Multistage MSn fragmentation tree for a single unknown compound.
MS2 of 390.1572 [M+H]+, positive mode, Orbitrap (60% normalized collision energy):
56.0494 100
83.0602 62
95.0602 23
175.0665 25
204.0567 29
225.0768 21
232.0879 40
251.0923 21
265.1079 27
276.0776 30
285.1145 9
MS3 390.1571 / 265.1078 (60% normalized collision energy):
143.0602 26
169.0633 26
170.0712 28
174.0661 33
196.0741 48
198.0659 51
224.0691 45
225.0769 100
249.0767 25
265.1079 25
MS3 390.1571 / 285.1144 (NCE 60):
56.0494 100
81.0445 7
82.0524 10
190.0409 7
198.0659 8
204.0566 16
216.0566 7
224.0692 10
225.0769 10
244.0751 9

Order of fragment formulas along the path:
C18H21FN5O4+, minus C3H8FNO3 gives C15H13N4O+
C18H21FN5O4+, minus C3H7NO3 gives C15H14FN4O+
1. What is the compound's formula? C18H20FN5O4
2. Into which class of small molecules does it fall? Diazanaphthalenes / Naphthyridines
3. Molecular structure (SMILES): CON=C1CN(c2nc3c(cc2F)c(=O)c(C(=O)O)cn3C2CC2)CC1CN
4. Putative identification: Gemifloxacin
